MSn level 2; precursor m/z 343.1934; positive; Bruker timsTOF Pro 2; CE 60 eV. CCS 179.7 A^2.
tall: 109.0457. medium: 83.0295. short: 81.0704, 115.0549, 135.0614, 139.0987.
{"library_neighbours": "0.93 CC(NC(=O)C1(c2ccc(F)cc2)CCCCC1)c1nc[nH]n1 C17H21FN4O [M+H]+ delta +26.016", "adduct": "[M+H]+", "candidate_formulas": "C16H32F2OS2 (-0.4 ppm), C19H23FN4O (+1.6 ppm), C18H28ClFN2O (-3.8 ppm); 43 CHNOPSFCl formulas within 10 ppm", "formula": "C19H23FN4O", "precursor_ion": "C19H24FN4O+", "fragments": "135.0614 C9H8F+, 109.0457 C7H6F+", "rdbe": "10", "smiles": "Cc1nnc(NC(=O)C2(c3ccc(F)cc3)CCCCC2)n1C1CC1"}
